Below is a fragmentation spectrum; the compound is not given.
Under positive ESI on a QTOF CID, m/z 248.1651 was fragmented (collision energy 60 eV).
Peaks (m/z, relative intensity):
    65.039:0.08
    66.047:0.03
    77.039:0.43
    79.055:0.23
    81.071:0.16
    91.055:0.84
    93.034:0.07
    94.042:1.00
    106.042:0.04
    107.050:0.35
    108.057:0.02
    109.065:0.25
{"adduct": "[M+H]+", "formula": "C15H21NO2", "smiles": "Cc1ccc(C(N)=O)cc1OCCC1CCCC1"}
